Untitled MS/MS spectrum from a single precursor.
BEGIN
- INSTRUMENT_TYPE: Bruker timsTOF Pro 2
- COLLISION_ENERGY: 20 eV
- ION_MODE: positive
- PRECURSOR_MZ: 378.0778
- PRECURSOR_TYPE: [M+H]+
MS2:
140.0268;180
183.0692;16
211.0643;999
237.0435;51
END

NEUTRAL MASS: 377.0698
PRECURSOR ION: C18H18Cl2N3O2+
FRAGMENTS: 140.0268 C7H7ClN+
FORMULA: C18H17Cl2N3O2
RDBE: 11
SMILES: Cc1ccc(Cl)cc1NC(=O)NC1CCN(c2ccccc2Cl)C1=O
